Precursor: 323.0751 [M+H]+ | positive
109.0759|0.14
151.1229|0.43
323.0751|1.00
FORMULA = C15H19BrN2O
PRECURSOR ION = C15H20BrN2O+
FRAGMENTS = 151.1229 C9H15N2+, 109.0759 C6H9N2+
SMILES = Cc1n[nH]c(C)c1CCCCOc1ccc(Br)cc1
INSTRUMENT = Orbitrap ID-X
COLLISION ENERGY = NCE 20
